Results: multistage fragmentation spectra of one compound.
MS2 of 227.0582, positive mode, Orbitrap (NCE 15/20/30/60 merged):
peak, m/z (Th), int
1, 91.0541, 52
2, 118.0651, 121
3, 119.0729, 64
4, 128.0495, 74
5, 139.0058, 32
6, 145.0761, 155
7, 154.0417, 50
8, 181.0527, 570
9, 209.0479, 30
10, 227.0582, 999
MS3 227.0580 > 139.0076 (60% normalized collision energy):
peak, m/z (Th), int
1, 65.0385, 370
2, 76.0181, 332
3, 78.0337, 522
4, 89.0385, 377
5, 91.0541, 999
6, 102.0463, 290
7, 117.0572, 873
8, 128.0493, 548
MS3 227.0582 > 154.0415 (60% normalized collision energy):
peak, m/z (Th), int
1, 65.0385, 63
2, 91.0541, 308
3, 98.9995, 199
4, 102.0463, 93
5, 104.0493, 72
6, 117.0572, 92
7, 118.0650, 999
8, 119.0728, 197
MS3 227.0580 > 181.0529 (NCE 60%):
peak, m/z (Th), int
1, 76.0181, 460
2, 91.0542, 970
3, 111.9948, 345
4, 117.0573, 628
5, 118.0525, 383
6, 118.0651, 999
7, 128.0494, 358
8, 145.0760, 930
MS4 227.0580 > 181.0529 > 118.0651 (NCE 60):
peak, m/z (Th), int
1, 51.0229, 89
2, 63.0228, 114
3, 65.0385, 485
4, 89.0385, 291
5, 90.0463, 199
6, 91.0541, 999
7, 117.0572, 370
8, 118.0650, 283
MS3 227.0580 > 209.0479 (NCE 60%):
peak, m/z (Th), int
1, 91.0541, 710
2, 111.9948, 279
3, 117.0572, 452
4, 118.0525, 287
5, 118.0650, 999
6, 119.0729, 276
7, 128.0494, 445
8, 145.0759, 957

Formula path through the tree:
C10H12ClN2O2+ -(CH2O2)-> C9H10ClN2+
C10H12ClN2O2+ -(H2O)-> C10H10ClN2O+
Adduct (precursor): [M+H]+. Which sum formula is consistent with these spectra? C10H11ClN2O2. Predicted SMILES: c1cc(Cl)c(N2CCCC2)nc1C(=O)O.
